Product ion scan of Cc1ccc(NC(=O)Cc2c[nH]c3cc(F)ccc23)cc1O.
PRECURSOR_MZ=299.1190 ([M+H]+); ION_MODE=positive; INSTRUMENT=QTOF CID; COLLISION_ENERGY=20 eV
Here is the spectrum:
[124.076]=0.16 [148.056]=1.00 [150.072]=0.02 [299.120]=0.14
Collision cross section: 172.8
